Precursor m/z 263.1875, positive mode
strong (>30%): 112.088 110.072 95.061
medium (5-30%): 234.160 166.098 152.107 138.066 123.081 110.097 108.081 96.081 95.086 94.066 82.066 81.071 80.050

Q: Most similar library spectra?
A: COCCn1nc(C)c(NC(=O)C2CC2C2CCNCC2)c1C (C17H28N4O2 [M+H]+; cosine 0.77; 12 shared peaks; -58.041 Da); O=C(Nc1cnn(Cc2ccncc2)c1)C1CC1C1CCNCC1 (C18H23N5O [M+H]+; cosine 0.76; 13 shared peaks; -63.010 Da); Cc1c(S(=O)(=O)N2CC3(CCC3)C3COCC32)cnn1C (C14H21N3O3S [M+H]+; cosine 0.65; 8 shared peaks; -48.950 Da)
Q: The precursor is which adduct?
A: [M+H]+
Q: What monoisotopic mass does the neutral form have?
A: 262.1794
Q: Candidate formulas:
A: C14H22N4O (+3.3 ppm), C13H26O5 (+8.4 ppm), C11H26N4OS (-9.6 ppm); 8 CHNOPSFCl formulas within 10 ppm
Q: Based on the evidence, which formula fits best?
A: C14H22N4O
Q: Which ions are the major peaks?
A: 152.107 C9H14NO+; 112.088 C5H10N3+; 110.097 C7H12N+; 110.072 C5H8N3+; 108.081 C7H10N+; 95.086 C7H11+; 95.061 C5H7N2+; 81.071 C6H9+
Q: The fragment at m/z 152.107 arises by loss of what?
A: C5H9N3
Q: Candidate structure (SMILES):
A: Cc1n[nH]c(C)c1NC(=O)C1CC1C1CCNCC1
Q: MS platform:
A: Bruker timsTOF Pro 2
Q: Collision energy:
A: 40 eV
Q: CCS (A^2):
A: 167.8
